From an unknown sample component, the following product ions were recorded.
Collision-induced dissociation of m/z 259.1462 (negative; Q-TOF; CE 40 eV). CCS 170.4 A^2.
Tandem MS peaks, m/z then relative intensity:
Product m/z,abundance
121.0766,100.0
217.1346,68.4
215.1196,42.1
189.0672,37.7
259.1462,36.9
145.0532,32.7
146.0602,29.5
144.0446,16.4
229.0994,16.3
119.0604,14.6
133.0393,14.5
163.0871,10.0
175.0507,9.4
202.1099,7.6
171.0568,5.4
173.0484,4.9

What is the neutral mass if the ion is [M-H]-? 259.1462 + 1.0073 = 260.1535 Da.
Candidates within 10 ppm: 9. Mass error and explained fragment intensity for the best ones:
C8H20N8S +1.2 ppm, 74%
C15H20N2O2 +3.8 ppm, 100%
C10H21ClN6 +7.1 ppm, 77%
C8H17FN8O +9.8 ppm, 99%
Coverage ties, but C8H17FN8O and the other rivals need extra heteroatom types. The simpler C15H20N2O2 is right (+3.8 ppm; RDBE 7).
So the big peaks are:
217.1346 C13H17N2O-, loss of C2H2O
215.1196 C13H15N2O-, loss of C2H4O
189.0672 C10H9N2O2-, loss of C5H10
146.0602 C9H8NO-, loss of C6H11NO
145.0532 C9H7NO-, loss of C6H12NO
144.0446 C9H6NO-, loss of C6H13NO
121.0766 C7H9N2-, loss of C8H10O2
The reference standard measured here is N-(2-methylbutan-2-yl)-2-oxo-1,2,3,4-tetrahydroquinoline-6-carboxamide, C15H20N2O2, CCC(C)(C)NC(=O)c1ccc2c(c1)CCC(=O)N2.
